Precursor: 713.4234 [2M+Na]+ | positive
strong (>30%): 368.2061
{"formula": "C18H27N5O2", "fragments": "368.2061 C18H27N5NaO2+", "instrument": "Bruker timsTOF Pro 2", "collision_energy": "40 eV", "ccs": "272.8"}
